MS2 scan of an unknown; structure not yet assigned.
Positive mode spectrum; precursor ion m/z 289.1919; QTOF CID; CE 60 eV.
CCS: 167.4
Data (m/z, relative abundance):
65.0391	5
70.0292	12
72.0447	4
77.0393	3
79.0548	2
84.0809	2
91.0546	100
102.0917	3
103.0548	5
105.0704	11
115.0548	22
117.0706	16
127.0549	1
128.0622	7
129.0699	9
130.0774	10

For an [M+H]+ ion, the uncharged species has mass 289.1919 - 1.0073 = 288.1846 Da.
Neutral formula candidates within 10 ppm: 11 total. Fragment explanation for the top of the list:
C10H24N8S +0.6 ppm, 58%
C14H25FN2O3 -1.0 ppm, 13%
C17H24N2O2 +2.9 ppm, 95%
C10H21FN8O +8.3 ppm, 75%
C12H22F2N6 -9.6 ppm, 70%
Highest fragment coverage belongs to C17H24N2O2, which deviates by +2.9 ppm and has RDBE 7.
Product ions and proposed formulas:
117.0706 C9H9+, loss of C8H16N2O2
115.0548 C9H7+, loss of C8H18N2O2
105.0704 C8H9+, loss of C9H16N2O2
91.0546 C7H7+, loss of C10H18N2O2; benzyl/tropylium
70.0292 C3H4NO+, loss of C14H21NO
Structural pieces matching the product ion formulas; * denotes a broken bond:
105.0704 *C(*)Cc1ccccc1
91.0546 *Cc1ccccc1
Assigned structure CC1COCCN1C(=O)NC(Cc1ccccc1)C1CC1; molecular formula C17H24N2O2.
